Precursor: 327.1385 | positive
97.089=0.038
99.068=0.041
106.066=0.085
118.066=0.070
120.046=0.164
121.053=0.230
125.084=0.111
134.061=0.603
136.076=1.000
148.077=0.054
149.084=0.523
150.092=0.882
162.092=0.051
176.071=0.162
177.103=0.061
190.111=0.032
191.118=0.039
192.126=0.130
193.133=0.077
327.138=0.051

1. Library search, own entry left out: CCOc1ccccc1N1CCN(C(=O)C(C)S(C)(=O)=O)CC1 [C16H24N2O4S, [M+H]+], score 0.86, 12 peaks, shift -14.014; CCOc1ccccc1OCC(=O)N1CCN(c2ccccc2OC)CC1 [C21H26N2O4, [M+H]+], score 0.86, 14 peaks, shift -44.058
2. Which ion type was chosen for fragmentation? [M+H]+
3. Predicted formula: C15H22N2O4S
4. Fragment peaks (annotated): 150.092 C9H12NO+, 136.076 C8H10NO+, 134.061 C8H8NO+
5. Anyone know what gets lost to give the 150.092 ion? C6H11NO3S
6. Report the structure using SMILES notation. COc1ccccc1N1CCN(C(=O)C(C)S(C)(=O)=O)CC1
7. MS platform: Bruker timsTOF Pro 2
8. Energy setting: 40 eV
9. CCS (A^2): 172.8
